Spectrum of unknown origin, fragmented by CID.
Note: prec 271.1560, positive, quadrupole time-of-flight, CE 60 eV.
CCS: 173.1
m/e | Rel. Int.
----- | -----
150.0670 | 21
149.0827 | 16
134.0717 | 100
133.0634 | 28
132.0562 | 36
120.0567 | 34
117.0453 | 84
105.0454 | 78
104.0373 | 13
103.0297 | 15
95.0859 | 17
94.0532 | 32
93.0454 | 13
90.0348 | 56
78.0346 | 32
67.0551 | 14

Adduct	[M+H]+
Formula	C15H18N4O
Smiles	Cc1cc(N)ncc1-c1noc(C2CCCC23CC3)n1
